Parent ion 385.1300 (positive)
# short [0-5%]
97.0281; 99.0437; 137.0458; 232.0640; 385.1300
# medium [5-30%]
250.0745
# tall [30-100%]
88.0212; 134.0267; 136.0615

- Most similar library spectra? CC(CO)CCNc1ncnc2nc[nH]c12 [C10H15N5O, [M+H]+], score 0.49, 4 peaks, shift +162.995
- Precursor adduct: [M+H]+
- State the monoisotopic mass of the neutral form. 384.1216
- Formulas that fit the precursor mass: C19H20ClF3N2O (+2.9 ppm), C14H20N6O5S (+3.0 ppm), C9H18ClF5N8O (+3.9 ppm), C16H18F2N4O5 (-4.7 ppm), C21H20O7 (+4.7 ppm); 70 CHNOPSFCl formulas within 5 ppm
- What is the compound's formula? C14H20N6O5S
- Precursor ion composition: C14H21N6O5S+
- Annotate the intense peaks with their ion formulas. 250.0745 C9H16NO5S+; 136.0615 C5H6N5+; 134.0267 C4H8NO2S+; 97.0281 C5H5O2+; 88.0212 C3H6NS+
- Chemical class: Nucleosides, nucleotides, and analogues > 5-deoxyribonucleosides > 5-deoxy-5-thionucleosides
- Which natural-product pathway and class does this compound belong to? Carbohydrates > Nucleosides
- Propose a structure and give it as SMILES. OC1C(O)C(CSCCC(N)C(=O)O)OC1n1cnc2c(N)ncnc21
- Molecule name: S-adenosylhomocysteine
- Organism(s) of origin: Homo sapiens, Arabidopsis thaliana
- Which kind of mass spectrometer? Orbitrap ID-X
- Collision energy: NCE 15/20/60 merged
